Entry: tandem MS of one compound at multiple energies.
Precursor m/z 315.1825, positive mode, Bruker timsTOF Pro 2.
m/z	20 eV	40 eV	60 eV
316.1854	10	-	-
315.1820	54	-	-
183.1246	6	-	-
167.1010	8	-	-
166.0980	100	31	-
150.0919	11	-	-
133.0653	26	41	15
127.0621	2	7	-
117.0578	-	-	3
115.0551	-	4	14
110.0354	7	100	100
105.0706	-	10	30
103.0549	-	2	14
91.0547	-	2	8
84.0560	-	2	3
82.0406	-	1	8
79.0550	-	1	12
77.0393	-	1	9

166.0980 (C8H12N3O+) is most intense at low collision energy but is overtaken by 110.0354 (C4H4N3O+) at high collision energy.
Adduct	[M+H]+
Fragments	166.0980 C8H12N3O+, 150.0919 C9H12NO+, 133.0653 C9H9O+, 115.0551 C9H7+, 110.0354 C4H4N3O+, 105.0706 C8H9+, 103.0549 C8H7+, 79.0550 C6H7+
Formula	C17H22N4O2
Smiles	c12ccccc1CC(O)C2NC(=O)Nc1cnn(CC(C)C)c1
